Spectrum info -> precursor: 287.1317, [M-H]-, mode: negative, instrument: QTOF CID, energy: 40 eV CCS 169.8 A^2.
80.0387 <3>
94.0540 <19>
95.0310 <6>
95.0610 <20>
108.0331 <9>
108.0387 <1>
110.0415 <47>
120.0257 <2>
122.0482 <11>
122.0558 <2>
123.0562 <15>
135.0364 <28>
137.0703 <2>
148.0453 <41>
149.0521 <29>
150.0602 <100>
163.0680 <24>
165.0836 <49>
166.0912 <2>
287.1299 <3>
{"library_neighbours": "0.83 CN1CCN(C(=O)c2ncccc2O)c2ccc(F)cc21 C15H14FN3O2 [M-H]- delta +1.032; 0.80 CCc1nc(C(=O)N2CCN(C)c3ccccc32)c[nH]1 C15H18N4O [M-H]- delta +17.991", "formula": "C15H17FN4O", "precursor_ion": "C15H16FN4O-", "name": "1-(2-ethyl-1H-imidazole-4-carbonyl)-6-fluoro-4-methyl-1,2,3,4-tetrahydroquinoxaline", "smiles": "CCc1nc(C(=O)N2CCN(C)c3cc(F)ccc32)c[nH]1"}
